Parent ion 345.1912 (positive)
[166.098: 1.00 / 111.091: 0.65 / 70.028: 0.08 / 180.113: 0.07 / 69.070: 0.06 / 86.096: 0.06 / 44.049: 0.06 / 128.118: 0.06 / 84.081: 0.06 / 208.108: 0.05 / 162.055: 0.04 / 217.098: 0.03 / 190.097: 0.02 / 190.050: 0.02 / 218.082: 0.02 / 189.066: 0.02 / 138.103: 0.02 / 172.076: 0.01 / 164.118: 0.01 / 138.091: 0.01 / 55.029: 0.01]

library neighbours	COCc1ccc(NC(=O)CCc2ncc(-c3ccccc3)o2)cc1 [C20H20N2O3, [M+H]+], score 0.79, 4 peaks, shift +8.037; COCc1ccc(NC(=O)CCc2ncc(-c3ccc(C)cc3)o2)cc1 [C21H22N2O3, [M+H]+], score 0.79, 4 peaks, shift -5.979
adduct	[M+H]+
neutral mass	344.1848
candidate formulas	C14H28F3N2O2P (-0.4 ppm), C18H24N4O3 (-2.7 ppm), C12H29ClN4O5 (+3.7 ppm), C11H24N10OS (-4.7 ppm); 23 CHNOPSFCl formulas within 5 ppm
formula	C18H24N4O3
fragments	180.113 C9H14N3O+; 166.098 C8H12N3O+; 128.118 C6H14N3+; 111.091 C6H11N2+; 86.096 C5H12N+; 70.028 C3H4NO+; 69.070 C5H9+; 44.049 C2H6N+
name	N-(4-ethoxyphenyl)-6-oxo-2-(1-piperidinyl)-3,4,5,6-tetrahydro-4-pyrimidinecarboxamide
smiles	CCOc1ccc(NC(=O)C2CC(=O)NC(N3CCCCC3)=N2)cc1
instrument	Orbitrap ID-X
collision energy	NCE 60
